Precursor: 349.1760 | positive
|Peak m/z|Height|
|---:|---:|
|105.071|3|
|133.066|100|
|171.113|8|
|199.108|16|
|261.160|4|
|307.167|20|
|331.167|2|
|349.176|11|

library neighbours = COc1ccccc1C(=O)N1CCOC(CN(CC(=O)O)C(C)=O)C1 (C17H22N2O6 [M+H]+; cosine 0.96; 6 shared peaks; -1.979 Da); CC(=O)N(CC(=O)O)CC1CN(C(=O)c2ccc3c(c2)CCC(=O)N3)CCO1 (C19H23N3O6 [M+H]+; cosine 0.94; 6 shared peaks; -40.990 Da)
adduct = [M+H]+
formula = C18H24N2O5
smiles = CCc1ccccc1C(=O)N1CCOC(CN(CC(=O)O)C(C)=O)C1
instrument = Bruker timsTOF Pro 2
collision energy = 20 eV
ccs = 179.2
